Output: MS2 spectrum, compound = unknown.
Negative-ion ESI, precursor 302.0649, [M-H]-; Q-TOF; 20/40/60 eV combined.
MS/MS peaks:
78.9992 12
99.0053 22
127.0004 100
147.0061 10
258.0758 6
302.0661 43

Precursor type [M-H]-; M(neutral) = 302.0649 + 1.0073 = 303.0722 Da.
Accurate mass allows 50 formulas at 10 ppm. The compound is C13H12F3NO4 (+1.1 ppm, 7 rings plus double bonds).
Fragment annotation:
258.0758 C12H11F3NO2-, loss of carbon dioxide (CO2)
147.0061 C6H2F3O-, loss of C7H9NO3
127.0004 C6HF2O-, loss of C7H10FNO3
99.0053 C5HF2-, loss of C8H10FNO4
Annotated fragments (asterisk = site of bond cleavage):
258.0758 *C1CN(C(=O)c2cc(F)c(F)c(O)c2F)CC1C
147.0061 *c1cc(F)c(F)c(O)c1F
Hence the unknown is CC1CN(C(=O)c2cc(F)c(F)c(O)c2F)CC1C(=O)O, corresponding to C13H12F3NO4.
